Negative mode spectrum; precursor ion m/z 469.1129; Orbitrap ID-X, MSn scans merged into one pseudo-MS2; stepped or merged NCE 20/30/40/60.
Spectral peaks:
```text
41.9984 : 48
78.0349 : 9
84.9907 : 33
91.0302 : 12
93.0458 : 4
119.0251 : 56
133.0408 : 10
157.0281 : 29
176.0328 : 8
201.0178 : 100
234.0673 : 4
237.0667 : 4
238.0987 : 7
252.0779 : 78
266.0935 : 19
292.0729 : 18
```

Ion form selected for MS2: [M-H]-. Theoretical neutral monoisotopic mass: 470.1202. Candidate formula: C23H17F3N4O4. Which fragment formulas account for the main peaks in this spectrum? 252.0779 C14H10N3O2-, 201.0178 C9H4F3O2-, 157.0281 C8H3N3O-, 84.9907 CF3O-, 41.9984 CNO-. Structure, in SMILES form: O=C(Cn1c(=O)n(Cc2ccccc2)c(=O)c2ncccc21)Nc1ccc(OC(F)(F)F)cc1. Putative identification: 2-{3-benzyl-2,4-dioxo-1H,2H,3H,4H-pyrido[3,2-d]pyrimidin-1-yl}-N-[4-(trifluoromethoxy)phenyl]acetamide.
